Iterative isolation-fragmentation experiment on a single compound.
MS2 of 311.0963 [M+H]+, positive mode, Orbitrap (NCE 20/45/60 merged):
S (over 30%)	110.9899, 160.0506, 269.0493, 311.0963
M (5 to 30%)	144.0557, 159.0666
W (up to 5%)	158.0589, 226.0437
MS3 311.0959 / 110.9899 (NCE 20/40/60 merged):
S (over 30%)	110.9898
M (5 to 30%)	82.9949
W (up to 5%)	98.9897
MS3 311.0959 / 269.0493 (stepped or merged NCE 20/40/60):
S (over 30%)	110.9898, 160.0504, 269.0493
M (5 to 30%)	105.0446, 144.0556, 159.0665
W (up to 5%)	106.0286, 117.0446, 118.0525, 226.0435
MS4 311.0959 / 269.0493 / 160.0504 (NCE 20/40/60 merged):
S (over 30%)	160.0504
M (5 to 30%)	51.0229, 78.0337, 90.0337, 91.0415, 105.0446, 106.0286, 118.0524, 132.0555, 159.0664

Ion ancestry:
C16H15N4OS+, minus C3H6 gives C13H9N4OS+
formula	C16H14N4OS
smiles	CC(C)n1cnc2ccc(-c3noc(-c4cccs4)n3)cc21
name	1-(PROPAN-2-YL)-6-[5-(THIOPHEN-2-YL)-1,2,4-OXADIAZOL-3-YL]-1H-1,3-BENZODIAZOLE
